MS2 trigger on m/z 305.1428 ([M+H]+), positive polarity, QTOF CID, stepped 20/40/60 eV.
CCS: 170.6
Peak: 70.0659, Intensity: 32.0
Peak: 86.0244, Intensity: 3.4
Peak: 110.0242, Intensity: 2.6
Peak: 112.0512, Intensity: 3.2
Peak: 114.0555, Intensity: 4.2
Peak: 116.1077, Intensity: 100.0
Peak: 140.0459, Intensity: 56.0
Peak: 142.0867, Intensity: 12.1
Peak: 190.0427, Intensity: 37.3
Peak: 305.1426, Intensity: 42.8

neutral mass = 304.1347
formula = C12H18F2N4O3
smiles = CCOC1CCN(C(=O)Nc2cc(OC(F)F)n(C)n2)C1
